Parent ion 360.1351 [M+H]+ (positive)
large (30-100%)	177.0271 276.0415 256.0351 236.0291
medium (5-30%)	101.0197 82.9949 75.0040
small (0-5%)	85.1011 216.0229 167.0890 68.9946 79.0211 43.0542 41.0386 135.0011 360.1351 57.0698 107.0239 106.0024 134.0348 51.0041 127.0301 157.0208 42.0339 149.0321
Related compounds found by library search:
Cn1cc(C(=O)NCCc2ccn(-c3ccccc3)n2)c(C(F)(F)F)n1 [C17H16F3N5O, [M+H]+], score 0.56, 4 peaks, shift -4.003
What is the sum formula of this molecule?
C16H20F3N3OS
Deduce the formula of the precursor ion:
C16H21F3N3OS+
Fragment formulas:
276.0415 C10H9F3N3OS+, 256.0351 C10H8F2N3OS+, 236.0291 C10H7FN3OS+, 177.0271 C6H4F3N2O+, 85.1011 C6H13+, 82.9949 C4H3S+
Molecule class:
Pyrazoles
Q: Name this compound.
Penthiopyrad
Write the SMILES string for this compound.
n1c(C(F)(F)F)c(C(=O)Nc2ccsc2C(C)CC(C)C)cn1C
Instrument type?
Orbitrap ID-X, MSn scans merged into one pseudo-MS2
Which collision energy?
NCE 20/30/40/60 merged
